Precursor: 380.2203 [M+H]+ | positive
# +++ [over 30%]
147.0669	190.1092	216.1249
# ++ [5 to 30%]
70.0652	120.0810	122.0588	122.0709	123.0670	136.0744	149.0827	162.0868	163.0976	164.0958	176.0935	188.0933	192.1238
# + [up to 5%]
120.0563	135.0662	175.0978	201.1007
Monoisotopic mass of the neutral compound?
379.2121
Chemical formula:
C20H25N7O
Structure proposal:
Cc1nc(N2CCN(C(C)C(=O)Nc3ccccc3)CC2)c2cnn(C)c2n1
Instrument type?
Bruker timsTOF Pro 2
Collision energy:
60 eV
Collision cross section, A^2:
196.1
